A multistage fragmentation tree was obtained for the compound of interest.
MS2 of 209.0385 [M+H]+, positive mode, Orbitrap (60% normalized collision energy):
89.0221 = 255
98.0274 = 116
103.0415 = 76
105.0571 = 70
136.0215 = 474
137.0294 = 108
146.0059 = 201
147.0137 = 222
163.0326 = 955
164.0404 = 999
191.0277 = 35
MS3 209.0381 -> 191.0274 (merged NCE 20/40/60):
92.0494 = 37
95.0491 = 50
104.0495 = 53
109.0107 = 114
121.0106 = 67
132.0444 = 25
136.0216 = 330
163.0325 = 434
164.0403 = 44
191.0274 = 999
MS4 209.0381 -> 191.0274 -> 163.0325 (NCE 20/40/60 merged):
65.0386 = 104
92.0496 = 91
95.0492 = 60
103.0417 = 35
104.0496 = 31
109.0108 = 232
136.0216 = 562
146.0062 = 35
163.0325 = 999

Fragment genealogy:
C9H9N2O2S+ -(H2O)-> C9H7N2OS+ -(CO)-> C8H7N2S+
Q: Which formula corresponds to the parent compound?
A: C9H8N2O2S
Q: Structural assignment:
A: Nc1nc2ccc(CC(=O)O)cc2s1
